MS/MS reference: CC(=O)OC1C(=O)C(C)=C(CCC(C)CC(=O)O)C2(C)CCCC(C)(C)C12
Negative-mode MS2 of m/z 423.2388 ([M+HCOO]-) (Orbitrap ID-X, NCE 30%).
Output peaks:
- > 30 %: 59.0135 [C2H3O2-], 317.2101
- 5–30 %: 273.2205
